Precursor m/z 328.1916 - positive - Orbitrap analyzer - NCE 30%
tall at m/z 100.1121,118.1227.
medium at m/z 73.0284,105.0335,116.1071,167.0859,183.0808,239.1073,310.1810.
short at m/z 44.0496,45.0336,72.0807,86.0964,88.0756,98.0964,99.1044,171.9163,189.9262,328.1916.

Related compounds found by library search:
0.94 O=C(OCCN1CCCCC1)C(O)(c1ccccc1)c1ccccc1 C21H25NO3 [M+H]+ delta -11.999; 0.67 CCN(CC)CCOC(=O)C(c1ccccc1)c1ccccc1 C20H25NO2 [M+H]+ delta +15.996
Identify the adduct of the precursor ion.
[M+H]+
What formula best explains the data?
C20H25NO3
Parent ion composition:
C20H26NO3+
Main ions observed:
118.1227 C6H16NO+, 100.1121 C6H14N+, 73.0284 C3H5O2+
Can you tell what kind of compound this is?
Benzenoids > Benzene and substituted derivatives > Diphenylmethanes
Detected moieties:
ester; alcohol; tertiary amine; benzene ring
Give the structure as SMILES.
CCN(CC)CCOC(=O)C(O)(c1ccccc1)c1ccccc1
Structure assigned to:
Benactyzine
